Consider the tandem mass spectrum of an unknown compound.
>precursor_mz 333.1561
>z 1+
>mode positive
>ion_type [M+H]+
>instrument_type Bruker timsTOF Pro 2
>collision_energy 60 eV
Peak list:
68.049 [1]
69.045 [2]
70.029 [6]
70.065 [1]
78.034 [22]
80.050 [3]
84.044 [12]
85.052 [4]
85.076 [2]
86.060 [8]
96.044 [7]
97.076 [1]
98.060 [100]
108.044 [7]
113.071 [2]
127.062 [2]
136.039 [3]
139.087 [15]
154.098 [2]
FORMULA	C16H20N4O4
NAME	1-{2-[5-(propan-2-yl)-1,3,4-oxadiazol-2-yl]morpholin-4-yl}-2-(pyridin-3-yloxy)ethan-1-one
SMILES	CC(C)c1nnc(C2CN(C(=O)COc3cccnc3)CCO2)o1
